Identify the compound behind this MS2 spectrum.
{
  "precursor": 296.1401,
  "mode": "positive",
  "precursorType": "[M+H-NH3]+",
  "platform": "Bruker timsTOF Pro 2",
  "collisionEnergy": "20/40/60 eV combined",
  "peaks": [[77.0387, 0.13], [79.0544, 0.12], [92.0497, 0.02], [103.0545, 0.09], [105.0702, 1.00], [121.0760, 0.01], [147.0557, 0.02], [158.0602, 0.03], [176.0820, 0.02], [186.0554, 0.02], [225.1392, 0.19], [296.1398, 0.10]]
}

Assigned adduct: [M+H-NH3]+. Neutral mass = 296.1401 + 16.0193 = 312.1594 Da.
Exam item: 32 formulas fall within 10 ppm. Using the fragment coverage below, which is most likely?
C14H21FN4O3 -1.3 ppm, 87%
C8H22FN8O2P +2.0 ppm, 93%
C17H20N4O2 +2.4 ppm, 100%
C12H18F2N8 -9.2 ppm, 94%
Discriminating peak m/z 186.0554: C17H20N4O2 explains as C11H8NO2+; C12H18F2N8 has no candidate.
The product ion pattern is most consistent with C17H20N4O2 (mass error +2.4 ppm, RDBE 10).
What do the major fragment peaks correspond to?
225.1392 C15H17N2+, loss of C2HNO2
105.0702 C8H9+, loss of C9H9N3O2
103.0545 C8H7+, loss of C9H11N3O2
79.0544 C6H7+, loss of C11H11N3O2
77.0387 C6H5+, loss of C11H13N3O2; phenyl
Final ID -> Cc1cccc(CN(CC(=O)NC(N)=O)Cc2ccccn2)c1 | C17H20N4O2
